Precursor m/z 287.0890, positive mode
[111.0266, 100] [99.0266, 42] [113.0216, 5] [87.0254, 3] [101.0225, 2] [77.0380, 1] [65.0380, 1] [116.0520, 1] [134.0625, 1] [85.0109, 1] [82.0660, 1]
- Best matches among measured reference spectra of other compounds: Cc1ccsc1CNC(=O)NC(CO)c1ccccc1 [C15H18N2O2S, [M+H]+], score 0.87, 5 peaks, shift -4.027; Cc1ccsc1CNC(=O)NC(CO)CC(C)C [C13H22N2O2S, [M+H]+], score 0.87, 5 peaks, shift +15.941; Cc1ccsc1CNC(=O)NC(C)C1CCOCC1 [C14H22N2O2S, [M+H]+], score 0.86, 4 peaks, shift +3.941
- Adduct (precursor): [M+H]+
- Formula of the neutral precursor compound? C12H18N2O2S2
- Which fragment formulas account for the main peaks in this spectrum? 111.0266 C6H7S+, 99.0266 C5H7S+
- 2D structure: Cc1ccsc1CNC(=O)NCC1(O)CCSC1
- Instrument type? Bruker timsTOF Pro 2
- Collision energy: 40 eV
- Collision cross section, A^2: 162.6
